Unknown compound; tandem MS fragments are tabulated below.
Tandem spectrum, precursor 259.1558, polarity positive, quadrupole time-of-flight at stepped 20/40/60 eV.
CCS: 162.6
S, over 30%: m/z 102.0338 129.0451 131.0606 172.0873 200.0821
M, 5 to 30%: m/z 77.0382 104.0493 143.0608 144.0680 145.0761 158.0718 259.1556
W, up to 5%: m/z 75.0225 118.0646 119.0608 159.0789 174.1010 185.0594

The [M+H]+ assignment implies a neutral mass of 259.1558 - 1.0073 = 258.1485 Da.
Within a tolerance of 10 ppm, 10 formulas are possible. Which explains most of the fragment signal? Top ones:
C6H20ClFN8 +0.7 ppm, 18%
C14H18N4O +1.8 ppm, 99%
C9H18F4N4 +6.8 ppm, 29%
C7H15FN10 +7.8 ppm, 71%
Note: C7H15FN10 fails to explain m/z 185.0594, but C14H18N4O accounts for it as C10H7N3O+.
Fragment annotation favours C14H18N4O, with a +1.8 ppm error and RDBE of 8.
Interpretation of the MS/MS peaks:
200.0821 C11H10N3O+, loss of C3H9N
174.1010 C10H12N3+, loss of C4H7NO
172.0873 C10H10N3+, loss of C4H9NO
158.0718 C9H8N3+, loss of C5H11NO
143.0608 C9H7N2+, loss of C5H12N2O
131.0606 C8H7N2+, loss of C6H12N2O
129.0451 C8H5N2+, loss of C6H14N2O
77.0382 C6H5+, loss of C8H14N4O; phenyl
Substructures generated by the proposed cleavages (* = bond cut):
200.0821 *C(=O)CN(C)c1cnc2ccccc2n1
174.1010 *CN(C)c1cnc2ccccc2n1
172.0873 *CN(C)c1cnc2ccccc2n1
158.0718 *N(C)c1cnc2ccccc2n1
So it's CN(CC(=O)NC(C)C)c1cnc2ccccc2n1, which fits C14H18N4O.
